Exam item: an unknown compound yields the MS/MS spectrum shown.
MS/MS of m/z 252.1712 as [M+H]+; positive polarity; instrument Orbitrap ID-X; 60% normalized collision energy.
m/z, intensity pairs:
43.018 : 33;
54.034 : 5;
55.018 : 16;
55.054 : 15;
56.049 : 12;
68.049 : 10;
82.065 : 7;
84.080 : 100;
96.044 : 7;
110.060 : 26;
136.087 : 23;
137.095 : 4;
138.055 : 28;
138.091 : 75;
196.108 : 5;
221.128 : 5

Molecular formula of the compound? C13H21N3O2
Deduced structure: CNCC1CCCN1C(=O)CCc1cc(C)on1
